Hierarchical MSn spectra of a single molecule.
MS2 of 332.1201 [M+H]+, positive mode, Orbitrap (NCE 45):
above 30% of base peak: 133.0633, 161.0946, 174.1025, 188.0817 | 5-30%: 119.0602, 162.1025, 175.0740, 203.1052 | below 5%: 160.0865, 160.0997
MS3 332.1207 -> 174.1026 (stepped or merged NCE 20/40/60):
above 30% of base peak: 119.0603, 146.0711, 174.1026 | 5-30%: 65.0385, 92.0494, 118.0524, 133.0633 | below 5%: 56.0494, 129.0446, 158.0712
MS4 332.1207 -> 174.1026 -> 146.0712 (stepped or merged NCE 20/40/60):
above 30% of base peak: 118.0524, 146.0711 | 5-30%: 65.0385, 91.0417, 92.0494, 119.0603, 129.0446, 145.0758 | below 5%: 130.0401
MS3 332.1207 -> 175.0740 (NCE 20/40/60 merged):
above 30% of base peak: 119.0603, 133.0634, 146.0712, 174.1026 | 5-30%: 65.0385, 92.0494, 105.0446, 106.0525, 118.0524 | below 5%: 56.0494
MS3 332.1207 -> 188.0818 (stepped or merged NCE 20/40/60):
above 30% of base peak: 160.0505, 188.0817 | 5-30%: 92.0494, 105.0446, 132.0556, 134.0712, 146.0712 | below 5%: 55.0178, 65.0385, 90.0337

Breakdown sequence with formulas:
C17H16F2N3O2+ -(C7H4F2O2)-> C10H12N3+ -(C2H4)-> C8H8N3+
C17H16F2N3O2+ -(C8H7F2O)-> C9H9N3O+
C17H16F2N3O2+ -(C7H6F2O)-> C10H10N3O+
{"formula": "C17H15F2N3O2", "name": "2-(2,4-difluorophenoxy)-N-(1-ethyl-1H-benzimidazol-2-yl)acetamide", "smiles": "CCn1c(NC(=O)COc2ccc(F)cc2F)nc2ccccc21"}
